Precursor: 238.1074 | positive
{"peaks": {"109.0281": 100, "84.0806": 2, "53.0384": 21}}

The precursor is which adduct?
[M+H]+
Assigned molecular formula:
C12H15NO4
Identify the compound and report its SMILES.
C1CC(C)(C(=O)O)CN1C(=O)c1ccc(C)o1
Instrument:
Orbitrap ID-X
Collision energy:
NCE 60%
